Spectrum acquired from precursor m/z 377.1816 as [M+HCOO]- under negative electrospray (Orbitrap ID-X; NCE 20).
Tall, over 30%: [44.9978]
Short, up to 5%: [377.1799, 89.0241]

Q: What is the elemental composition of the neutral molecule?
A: C16H28O7
Q: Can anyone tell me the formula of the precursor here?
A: C17H29O9-
Q: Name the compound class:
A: Terpene glycosides
Q: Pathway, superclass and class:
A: Terpenoids > Monoterpenoids
Q: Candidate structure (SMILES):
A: CC(C)=CCC(O)C(C)=CCOC1OC(CO)C(O)C(O)C1O
Q: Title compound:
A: Rosiridin
Q: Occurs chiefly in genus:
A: Rhodiola
